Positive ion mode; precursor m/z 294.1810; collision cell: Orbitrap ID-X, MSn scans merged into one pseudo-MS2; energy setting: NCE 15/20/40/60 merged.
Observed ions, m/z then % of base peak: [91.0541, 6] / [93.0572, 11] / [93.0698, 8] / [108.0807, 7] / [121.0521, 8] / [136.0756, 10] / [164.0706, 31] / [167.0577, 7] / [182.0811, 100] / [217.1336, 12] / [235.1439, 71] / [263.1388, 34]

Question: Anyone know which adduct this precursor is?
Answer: [M+H]+
Question: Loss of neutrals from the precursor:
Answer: CH5N (methylamine) to 263.1388
Question: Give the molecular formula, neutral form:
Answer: C15H23N3O3
Question: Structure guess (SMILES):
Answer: CNC(=O)C(NC(=O)c1ccc(C(C)C)[nH]c1=O)C(C)C
Question: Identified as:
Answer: (2S)-N,3-dimethyl-2-{[2-oxo-6-(propan-2-yl)-1,2-dihydropyridin-3-yl]formamido}butanamide
